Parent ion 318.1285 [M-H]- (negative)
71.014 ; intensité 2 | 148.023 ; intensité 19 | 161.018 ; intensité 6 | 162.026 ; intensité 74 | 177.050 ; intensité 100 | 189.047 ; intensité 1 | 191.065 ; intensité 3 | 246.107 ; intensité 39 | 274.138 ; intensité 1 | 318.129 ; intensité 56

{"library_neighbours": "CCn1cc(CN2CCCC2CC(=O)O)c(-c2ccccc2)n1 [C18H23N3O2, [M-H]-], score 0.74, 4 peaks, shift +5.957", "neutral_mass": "319.1354", "formula": "C16H21N3O2S", "fragments": "246.107 C13H16N3S-, 177.050 C9H9N2S-, 162.026 C8H6N2S-, 161.018 C8H5N2S-, 148.023 C8H6NS-", "name": "3-[3-methyl-4-(7-methyl-1,3-benzothiazol-2-yl)piperazin-1-yl]propanoic acid", "smiles": "Cc1cccc2nc(N3CCN(CCC(=O)O)CC3C)sc12", "instrument": "Bruker timsTOF Pro 2", "collision_energy": "stepped 20/40/60 eV", "ccs": "189.7"}
